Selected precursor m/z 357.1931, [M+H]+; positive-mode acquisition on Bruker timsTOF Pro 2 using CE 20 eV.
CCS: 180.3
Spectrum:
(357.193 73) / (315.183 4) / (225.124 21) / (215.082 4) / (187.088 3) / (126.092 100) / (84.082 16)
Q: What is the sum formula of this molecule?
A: C19H24N4O3
Q: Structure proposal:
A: c1(CCC(=O)NC2CCN(C(C)=O)CC2)nc(-c2ccc(C)cc2)no1
Q: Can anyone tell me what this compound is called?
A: N-(1-acetylpiperidin-4-yl)-3-[3-(4-methylphenyl)-1,2,4-oxadiazol-5-yl]propanamide
